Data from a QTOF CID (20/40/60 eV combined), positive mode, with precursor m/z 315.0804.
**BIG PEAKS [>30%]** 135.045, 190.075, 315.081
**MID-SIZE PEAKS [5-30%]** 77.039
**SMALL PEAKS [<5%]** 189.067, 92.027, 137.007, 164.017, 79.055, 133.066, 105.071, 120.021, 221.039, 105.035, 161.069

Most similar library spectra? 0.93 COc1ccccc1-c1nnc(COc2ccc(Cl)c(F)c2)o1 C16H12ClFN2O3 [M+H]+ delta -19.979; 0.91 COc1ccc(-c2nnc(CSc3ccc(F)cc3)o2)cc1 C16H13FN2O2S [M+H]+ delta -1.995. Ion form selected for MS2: [M+H]+. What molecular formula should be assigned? C16H14N2O3S. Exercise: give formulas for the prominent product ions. 190.075 C10H10N2O2+, 189.067 C10H9N2O2+, 92.027 C6H4O+, 77.039 C6H5+. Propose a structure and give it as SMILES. COc1ccccc1-c1nnc(CSc2ccccc2O)o1.
